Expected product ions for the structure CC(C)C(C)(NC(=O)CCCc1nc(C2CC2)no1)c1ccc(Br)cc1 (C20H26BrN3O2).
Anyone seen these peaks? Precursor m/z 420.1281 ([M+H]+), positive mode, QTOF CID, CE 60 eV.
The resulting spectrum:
78.0471 35 C6H6+
83.0610 61 C4H7N2+
89.0393 39
90.0469 88
103.0546 64
104.0625 688
131.0857 66
146.1091 28 C11H14+
168.9654 999
182.9809 290 C8H8Br+
Collision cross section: 191.3
